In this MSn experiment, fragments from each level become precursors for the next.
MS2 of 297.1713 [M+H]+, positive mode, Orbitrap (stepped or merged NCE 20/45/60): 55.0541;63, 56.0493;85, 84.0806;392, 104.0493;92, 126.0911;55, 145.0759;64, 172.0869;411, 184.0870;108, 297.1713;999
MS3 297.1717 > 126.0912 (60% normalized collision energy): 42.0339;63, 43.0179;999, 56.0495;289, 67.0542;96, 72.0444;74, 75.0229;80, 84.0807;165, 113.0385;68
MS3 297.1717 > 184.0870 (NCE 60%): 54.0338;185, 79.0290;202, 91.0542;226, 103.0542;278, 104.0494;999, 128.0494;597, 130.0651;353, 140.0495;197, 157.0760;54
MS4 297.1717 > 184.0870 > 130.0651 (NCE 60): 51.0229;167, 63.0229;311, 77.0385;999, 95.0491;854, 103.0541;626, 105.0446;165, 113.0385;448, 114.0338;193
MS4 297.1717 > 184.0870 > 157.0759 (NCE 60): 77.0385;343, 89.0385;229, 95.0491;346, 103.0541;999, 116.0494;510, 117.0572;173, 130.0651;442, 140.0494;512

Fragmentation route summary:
C17H21N4O+ -(C10H9N3)-> C7H12NO+
C17H21N4O+ -(C6H11NO)-> C11H10N3+ -(C2H2N2)-> C9H8N+
C17H21N4O+ -(C6H11NO)-> C11H10N3+ -(CHN)-> C10H9N2+
What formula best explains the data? C17H20N4O. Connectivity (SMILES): CC(=O)N1CCC(Nc2cc(-c3ccccc3)ncn2)CC1.
